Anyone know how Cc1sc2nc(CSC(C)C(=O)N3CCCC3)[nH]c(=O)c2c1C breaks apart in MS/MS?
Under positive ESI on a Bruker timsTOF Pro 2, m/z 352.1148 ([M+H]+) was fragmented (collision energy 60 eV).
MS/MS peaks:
'72.081': 54 "C4H10N+"
'126.038': 86 "C6H8NS+"
'138.038': 104 "C7H8NS+"
'151.033': 97 "C7H7N2S+"
'154.033': 163 "C7H8NOS+"
'166.033': 999
'170.010': 82
'178.033': 68 "C9H8NOS+"
'181.044': 132 "C8H9N2OS+"
'193.044': 253 "C9H9N2OS+"
'197.021': 118 "C8H9N2S2+"
'225.015': 152 "C9H9N2OS2+"
CCS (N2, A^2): 181.7
